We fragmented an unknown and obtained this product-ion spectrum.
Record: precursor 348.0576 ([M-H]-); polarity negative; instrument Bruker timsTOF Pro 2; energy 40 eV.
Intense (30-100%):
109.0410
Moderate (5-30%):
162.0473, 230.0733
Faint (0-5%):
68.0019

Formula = C14H12FN5O3S
Rdbe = 11
Groups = sulfone, benzene ring, aryl fluoride
Smiles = O=S(=O)(Cc1noc(C2CC2)n1)c1nnc(-c2ccccc2F)[nH]1
